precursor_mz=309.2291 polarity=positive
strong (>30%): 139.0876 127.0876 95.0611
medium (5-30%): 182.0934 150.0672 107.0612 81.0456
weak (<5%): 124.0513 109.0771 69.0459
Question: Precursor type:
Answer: [M+H]+
Question: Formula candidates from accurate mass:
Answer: C16H28N4O2 (+1.9 ppm), C14H33N2O3P (-3.4 ppm), C15H32O6 (+6.3 ppm); 11 CHNOPSFCl formulas within 10 ppm
Question: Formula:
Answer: C16H28N4O2
Question: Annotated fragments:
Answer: 182.0934 C8H12N3O2+, 150.0672 C7H8N3O+, 139.0876 C7H11N2O+, 127.0876 C6H11N2O+, 109.0771 C6H9N2+, 107.0612 C6H7N2+, 95.0611 C5H7N2+, 81.0456 C4H5N2+
Question: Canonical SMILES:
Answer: c1nn(CCOC)cc1CNC(=O)NC1CCC(C)CC1C
Question: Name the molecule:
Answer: 1-(2,4-dimethylcyclohexyl)-3-{[1-(2-methoxyethyl)-1H-pyrazol-4-yl]methyl}urea
Question: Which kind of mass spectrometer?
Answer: Bruker timsTOF Pro 2
Question: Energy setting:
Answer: 40 eV
Question: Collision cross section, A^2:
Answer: 186.0
